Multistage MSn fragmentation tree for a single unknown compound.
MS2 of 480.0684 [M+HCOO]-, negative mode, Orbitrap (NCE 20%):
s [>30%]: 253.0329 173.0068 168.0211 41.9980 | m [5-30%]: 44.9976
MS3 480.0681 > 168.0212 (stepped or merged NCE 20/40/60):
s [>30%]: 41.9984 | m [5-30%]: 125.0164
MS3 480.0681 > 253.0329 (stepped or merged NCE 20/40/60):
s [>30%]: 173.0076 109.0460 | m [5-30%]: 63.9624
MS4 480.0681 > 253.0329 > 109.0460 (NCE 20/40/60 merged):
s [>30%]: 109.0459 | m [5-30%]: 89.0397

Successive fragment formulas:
C22H20ClFNO6S- -(C14H13FO5S)-> C8H7ClNO-
FORMULA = C21H19ClFNO4S
SMILES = Cc1cc(S(=O)(=O)C(CNC(=O)Cc2ccc(Cl)cc2)c2ccco2)ccc1F
NAME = 2-(4-chlorophenyl)-N-[2-(4-fluoro-3-methylbenzenesulfonyl)-2-(furan-2-yl)ethyl]acetamide
